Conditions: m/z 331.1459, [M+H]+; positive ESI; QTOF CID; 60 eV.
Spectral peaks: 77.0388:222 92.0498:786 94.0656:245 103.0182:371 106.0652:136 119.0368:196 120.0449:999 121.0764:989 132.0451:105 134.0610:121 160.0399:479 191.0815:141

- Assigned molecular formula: C18H19FN2O3
- Structure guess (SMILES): CNC(=O)c1ccc(NC(=O)CCCOc2ccccc2F)cc1
- Name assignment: 4-[4-(2-fluorophenoxy)butanamido]-N-methylbenzamide
